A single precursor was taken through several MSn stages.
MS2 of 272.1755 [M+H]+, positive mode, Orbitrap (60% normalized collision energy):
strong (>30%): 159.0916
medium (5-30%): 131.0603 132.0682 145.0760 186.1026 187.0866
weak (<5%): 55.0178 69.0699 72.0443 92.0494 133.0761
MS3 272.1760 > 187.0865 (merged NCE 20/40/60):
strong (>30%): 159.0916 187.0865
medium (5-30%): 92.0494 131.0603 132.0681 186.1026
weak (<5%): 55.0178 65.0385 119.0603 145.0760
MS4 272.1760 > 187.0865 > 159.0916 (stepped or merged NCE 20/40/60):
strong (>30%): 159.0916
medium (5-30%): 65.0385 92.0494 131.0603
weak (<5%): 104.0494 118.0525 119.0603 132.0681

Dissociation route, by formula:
C16H22N3O+ -(C5H11N)-> C11H11N2O+ -(CO)-> C10H11N2+
FORMULA	C16H21N3O
SMILES	O=C(CCCc1nc2ccccc2[nH]1)NC1CCCC1
